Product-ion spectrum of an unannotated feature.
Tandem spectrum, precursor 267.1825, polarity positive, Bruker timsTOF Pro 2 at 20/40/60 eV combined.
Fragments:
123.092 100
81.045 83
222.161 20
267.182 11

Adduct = [M+H]+
Formula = C13H22N4O2
Groups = amide, tertiary amine, morpholine, pyrazole
Smiles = CC1OCCN(Cc2ccn(C(C)C)n2)C1C(N)=O
